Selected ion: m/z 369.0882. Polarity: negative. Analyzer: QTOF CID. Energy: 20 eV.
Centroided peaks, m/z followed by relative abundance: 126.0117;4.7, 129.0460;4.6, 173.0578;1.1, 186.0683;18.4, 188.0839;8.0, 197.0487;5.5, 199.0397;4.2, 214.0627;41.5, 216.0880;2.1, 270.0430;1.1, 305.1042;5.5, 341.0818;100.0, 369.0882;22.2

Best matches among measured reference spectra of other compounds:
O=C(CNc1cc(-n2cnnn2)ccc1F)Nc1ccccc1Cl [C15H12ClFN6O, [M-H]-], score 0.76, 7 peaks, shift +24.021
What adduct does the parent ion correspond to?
[M-H]-
Formula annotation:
C17H15ClN6O2
Assigned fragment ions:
197.0487 C9H10ClN2O-; 126.0117 C6H5ClN-
Anyone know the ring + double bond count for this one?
13
Annotated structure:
CN(CC(=O)Nc1ccccc1Cl)C(=O)c1cccc(-n2cnnn2)c1
